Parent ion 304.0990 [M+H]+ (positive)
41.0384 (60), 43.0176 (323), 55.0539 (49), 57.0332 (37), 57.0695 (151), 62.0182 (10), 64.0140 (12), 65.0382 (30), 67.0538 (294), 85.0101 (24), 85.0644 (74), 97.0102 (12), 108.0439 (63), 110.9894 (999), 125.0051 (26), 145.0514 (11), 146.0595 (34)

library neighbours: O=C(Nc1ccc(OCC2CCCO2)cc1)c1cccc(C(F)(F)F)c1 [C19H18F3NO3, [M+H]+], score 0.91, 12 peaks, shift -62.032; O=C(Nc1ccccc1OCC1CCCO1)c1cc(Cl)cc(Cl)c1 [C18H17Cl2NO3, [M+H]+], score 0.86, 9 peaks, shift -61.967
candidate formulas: C13H15F2NO5 (-0.3 ppm), C11H17F4NO2S (+0.4 ppm), C16H17NO3S (-3.9 ppm), C10H16F3NO6 (-4.1 ppm), C8H19ClFN5O2S (-4.9 ppm); 26 CHNOPSFCl formulas within 5 ppm
formula: C16H17NO3S
smiles: O=C(Nc1ccc(OCC2CCCO2)cc1)c1cccs1
instrument: Orbitrap ID-X
collision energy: NCE 60%
